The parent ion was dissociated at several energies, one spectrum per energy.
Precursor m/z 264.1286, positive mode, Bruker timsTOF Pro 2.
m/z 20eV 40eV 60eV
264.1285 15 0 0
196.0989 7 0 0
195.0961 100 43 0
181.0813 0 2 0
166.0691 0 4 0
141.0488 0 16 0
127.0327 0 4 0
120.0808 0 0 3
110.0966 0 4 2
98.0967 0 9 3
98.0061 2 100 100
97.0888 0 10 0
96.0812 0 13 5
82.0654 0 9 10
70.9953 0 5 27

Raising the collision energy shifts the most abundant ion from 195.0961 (C10H15N2S+) to 98.0061 (C4H4NS+).
ADDUCT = [M+H]+
FORMULA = C12H17N5S
SMILES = c1ncn(CC2CCCCN2Cc2cscn2)n1
